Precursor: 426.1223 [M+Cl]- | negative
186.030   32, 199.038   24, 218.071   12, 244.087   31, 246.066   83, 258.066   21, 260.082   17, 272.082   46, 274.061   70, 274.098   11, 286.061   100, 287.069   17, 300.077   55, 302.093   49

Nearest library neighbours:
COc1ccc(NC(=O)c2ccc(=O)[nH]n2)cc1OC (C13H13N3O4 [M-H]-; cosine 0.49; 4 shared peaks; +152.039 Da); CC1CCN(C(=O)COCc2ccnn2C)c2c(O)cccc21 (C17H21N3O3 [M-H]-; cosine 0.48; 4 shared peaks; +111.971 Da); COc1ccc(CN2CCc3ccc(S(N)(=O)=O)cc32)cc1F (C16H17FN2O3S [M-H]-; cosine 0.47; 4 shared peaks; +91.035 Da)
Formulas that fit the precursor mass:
C22H21N3O4 (-0.8 ppm), C16H30N3O2PS2 (+3.0 ppm), C13H20F3N9S (+3.7 ppm), C18H28F2NO2PS (-4.5 ppm), C12H22ClF4N7O (+4.7 ppm); 56 CHNOPSFCl formulas within 5 ppm
Empirical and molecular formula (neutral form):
C22H21N3O4
Ion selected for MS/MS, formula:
C22H21ClN3O4-
Name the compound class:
Diazanaphthalenes / Benzodiazines
Assigned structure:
C#Cc1cccc(Nc2ncnc3cc4c(cc23)OCCOCCOCCO4)c1
Give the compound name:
Icotinib
Instrument:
Orbitrap ID-X
Collision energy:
NCE 60%
